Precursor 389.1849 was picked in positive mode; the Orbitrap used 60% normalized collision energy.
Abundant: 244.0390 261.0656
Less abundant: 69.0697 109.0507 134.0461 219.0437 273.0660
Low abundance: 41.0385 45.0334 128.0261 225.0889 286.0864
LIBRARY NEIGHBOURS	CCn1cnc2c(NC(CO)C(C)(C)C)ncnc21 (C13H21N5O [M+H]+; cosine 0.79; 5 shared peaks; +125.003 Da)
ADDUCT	[M+H]+
FORMULA	C19H25ClN6O
CLASS	Imidazopyrimidines / Purines and purine derivatives
NAME	purvalanol A
SMILES	CC(C)C(CO)Nc1nc(Nc2cccc(Cl)c2)c2ncn(C(C)C)c2n1
